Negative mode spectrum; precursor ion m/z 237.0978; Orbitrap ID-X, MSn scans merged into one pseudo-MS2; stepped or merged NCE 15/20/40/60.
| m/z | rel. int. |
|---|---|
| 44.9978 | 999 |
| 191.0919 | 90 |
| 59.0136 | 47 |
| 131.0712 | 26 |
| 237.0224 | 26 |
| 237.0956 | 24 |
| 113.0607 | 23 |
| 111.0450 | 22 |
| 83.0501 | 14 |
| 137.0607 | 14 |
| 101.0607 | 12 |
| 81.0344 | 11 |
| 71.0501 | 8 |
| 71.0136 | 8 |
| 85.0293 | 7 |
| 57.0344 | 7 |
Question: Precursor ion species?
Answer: [M+HCOO]-
Question: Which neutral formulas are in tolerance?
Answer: C8H16O5 (-0.9 ppm)
Question: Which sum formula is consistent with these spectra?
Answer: C8H16O5
Question: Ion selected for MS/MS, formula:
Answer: C9H17O7-
Question: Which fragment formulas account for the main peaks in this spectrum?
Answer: 191.0919 C8H15O5-; 59.0136 C2H3O2-
Question: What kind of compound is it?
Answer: Organic oxygen compounds > Organooxygen compounds > Carbohydrates and carbohydrate conjugates
Question: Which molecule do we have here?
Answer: Pro-xylane
Question: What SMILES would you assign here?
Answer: OC(C)CC1OCC(O)C(O)C1O
